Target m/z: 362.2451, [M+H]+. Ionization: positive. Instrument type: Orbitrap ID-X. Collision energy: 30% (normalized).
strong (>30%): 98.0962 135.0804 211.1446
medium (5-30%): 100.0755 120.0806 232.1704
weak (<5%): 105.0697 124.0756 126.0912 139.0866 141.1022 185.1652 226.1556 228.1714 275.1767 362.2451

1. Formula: C20H31N3O3
2. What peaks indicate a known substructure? 100.0755 = methylene-morpholinium
3. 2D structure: COCc1ccc(CNC(=O)N2CCC(CN3CCOCC3)CC2)cc1
4. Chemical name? N-{[4-(methoxymethyl)phenyl]methyl}-4-[(morpholin-4-yl)methyl]piperidine-1-carboxamide
